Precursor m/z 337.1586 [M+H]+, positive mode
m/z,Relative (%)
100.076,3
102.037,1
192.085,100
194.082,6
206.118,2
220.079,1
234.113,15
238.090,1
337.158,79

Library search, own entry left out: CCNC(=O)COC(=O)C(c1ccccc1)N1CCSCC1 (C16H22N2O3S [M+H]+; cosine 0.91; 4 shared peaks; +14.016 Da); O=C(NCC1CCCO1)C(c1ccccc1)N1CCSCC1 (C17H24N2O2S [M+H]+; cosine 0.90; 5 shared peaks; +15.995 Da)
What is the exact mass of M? 336.1508
Possible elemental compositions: C17H22ClFN4 (-1.1 ppm), C17H24N2O3S (+1.7 ppm), C10H24F3N4O3P (-7.4 ppm), C14H25F5OS (-9.8 ppm); 50 CHNOPSFCl formulas within 10 ppm
So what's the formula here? C17H24N2O3S
For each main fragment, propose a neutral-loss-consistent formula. 234.113 C13H16NO3+; 194.082 C10H12NO3+; 192.085 C11H14NS+
Compute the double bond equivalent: 7
Propose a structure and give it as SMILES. CCCNC(=O)COC(=O)C(c1ccccc1)N1CCSCC1
Instrument: Bruker timsTOF Pro 2
CE: 20 eV
Collision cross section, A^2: 179.7
